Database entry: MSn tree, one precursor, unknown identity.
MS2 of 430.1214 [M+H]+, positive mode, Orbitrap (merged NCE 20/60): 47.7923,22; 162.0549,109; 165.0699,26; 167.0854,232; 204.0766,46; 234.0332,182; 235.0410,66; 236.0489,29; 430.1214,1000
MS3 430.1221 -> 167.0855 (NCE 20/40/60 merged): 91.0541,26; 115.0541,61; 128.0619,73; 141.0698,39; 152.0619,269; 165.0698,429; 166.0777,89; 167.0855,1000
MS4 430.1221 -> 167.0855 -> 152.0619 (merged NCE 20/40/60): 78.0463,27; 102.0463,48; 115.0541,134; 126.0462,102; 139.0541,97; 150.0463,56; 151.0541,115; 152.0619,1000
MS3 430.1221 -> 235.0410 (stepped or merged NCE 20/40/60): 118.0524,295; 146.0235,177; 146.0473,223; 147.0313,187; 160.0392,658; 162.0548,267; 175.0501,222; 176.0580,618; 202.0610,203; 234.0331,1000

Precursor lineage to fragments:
C24H20N3O3S+ -(C11H9N3O3S)-> C13H11+ -(CH3)-> C12H8+
C24H20N3O3S+ -(C14H11O)-> C10H9N3O2S+
formula: C24H19N3O3S
smiles: Cn1c(SCC(=O)c2ccc(-c3ccccc3)cc2)nnc1-c1ccc2c(c1)OCO2
